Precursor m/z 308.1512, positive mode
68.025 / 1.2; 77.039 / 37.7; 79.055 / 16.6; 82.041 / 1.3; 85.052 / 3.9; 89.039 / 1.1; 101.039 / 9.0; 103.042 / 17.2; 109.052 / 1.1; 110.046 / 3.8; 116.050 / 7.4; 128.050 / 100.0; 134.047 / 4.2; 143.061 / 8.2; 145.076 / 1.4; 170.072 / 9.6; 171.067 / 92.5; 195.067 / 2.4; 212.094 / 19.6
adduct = [M+H]+
candidate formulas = C14H26FNOS2 (-0.2 ppm), C17H17N5O (+2.0 ppm), C11H19F2N5O3 (-5.4 ppm); 25 CHNOPSFCl formulas within 10 ppm
formula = C17H17N5O
fragments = 212.094 C11H10N5+; 171.067 C9H7N4+; 77.039 C6H5+
diagnostic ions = 77.039 = phenyl
smiles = OCC1C=CC(Nc2cc(-c3ccccc3)nc3ncnn23)C1
instrument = Bruker timsTOF Pro 2
collision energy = 60 eV
ccs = 176.0
